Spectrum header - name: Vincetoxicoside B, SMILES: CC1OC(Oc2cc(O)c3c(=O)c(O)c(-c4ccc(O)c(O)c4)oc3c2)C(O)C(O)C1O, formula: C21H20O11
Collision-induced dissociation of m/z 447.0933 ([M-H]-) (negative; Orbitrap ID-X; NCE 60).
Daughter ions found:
mz=151.0034 int=100
mz=300.0277 int=39
mz=301.0355 int=38
mz=121.0293 int=18
mz=107.0136 int=15
mz=178.9983 int=5
mz=83.0138 int=4
mz=65.0029 int=4
mz=169.0142 int=4
mz=273.0413 int=4
mz=229.0509 int=3
mz=164.0114 int=3
mz=255.0300 int=2
mz=271.0241 int=2
